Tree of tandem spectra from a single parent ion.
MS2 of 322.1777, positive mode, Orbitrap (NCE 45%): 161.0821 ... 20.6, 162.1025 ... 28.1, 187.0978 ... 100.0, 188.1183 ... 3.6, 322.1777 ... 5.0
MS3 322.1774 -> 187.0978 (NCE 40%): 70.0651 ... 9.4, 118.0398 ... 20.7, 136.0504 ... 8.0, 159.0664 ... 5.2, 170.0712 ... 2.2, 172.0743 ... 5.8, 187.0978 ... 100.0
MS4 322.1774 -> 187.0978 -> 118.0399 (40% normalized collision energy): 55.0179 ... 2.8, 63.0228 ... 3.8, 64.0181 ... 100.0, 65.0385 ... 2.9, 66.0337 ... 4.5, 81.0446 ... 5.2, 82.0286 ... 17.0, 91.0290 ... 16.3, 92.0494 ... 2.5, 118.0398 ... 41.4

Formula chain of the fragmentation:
C17H20N7+ -(C7H9N3)-> C10H11N4+ -(C4H7N)-> C6H4N3+
1. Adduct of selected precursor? [M+H]+
2. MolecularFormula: C17H19N7
3. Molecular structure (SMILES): N1(c2ncnc3c2CCC3)CCN(c2ncnc3[nH]ccc23)CC1
